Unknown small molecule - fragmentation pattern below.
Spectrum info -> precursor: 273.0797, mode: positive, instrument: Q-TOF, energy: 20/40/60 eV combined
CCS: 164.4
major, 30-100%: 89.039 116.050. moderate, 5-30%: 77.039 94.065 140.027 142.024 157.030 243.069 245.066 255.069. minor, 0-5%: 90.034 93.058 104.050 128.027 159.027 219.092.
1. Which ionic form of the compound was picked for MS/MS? [M+H]+
2. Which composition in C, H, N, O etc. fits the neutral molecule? C15H13ClN2O
3. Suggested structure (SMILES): N#Cc1cccc(CNc2cc(CO)ccc2Cl)c1
